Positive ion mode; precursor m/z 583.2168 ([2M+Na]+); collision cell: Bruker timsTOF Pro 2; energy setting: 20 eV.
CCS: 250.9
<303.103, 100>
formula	C13H14F2N4O
fragments	303.103 C13H14F2N4NaO+
